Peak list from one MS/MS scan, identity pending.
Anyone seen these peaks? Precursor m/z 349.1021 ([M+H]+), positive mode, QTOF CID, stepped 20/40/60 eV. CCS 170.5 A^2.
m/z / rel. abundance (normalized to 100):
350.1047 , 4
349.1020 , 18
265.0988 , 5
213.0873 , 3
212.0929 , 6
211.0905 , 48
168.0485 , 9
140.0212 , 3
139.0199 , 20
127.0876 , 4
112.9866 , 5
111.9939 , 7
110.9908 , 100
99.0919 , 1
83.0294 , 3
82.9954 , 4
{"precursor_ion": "C17H18FN2O3S+", "fragments": "265.0988 C13H14FN2O3+; 211.0905 C10H15N2OS+; 139.0199 C7H4FO2+; 127.0876 C6H11N2O+; 82.9954 C4H3S+", "formula": "C17H17FN2O3S", "groups": "amide, phenol, benzene ring, thiophene, aryl fluoride", "smiles": "O=C(c1cccs1)N1CCCN(C(=O)c2c(O)cccc2F)CC1", "name": "3-fluoro-2-[4-(thiophene-2-carbonyl)-1,4-diazepane-1-carbonyl]phenol"}
